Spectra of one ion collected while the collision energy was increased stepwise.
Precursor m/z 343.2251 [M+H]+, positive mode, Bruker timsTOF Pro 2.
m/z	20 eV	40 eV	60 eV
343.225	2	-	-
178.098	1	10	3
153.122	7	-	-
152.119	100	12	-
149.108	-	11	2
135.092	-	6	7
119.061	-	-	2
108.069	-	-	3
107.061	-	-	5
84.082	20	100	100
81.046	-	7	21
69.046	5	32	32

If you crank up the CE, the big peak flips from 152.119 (C8H14N3+) to 84.082 (C5H10N+).
1. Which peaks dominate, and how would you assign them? 152.119 C8H14N3+, 149.108 C9H13N2+, 84.082 C5H10N+, 81.046 C4H5N2+, 69.046 C3H5N2+
2. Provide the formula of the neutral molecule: C18H26N6O
3. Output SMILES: O=C(NCc1ccn(C2CCCC2)n1)N1CCCCC1c1ncc[nH]1
